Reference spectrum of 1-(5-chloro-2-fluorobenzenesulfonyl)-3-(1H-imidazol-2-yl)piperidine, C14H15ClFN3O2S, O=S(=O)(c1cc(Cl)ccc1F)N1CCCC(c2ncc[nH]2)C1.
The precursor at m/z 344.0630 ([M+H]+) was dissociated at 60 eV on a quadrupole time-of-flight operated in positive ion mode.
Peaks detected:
69.045	15
82.053	12
82.065	12
95.061	100
107.061	10
109.076	9
121.077	24
CCS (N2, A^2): 172.4
